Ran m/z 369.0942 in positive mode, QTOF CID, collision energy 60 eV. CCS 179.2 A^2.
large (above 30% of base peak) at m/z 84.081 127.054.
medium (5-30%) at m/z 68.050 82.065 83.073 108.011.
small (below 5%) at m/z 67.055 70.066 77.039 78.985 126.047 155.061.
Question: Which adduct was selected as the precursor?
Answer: [M+H]+
Question: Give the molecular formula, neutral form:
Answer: C16H20N2O4S2
Question: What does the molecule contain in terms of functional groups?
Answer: sulfonamide; benzene ring; piperidine
Question: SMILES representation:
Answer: O=S(=O)(NC1CCN(S(C)(=O)=O)CC1)c1ccc2ccccc2c1
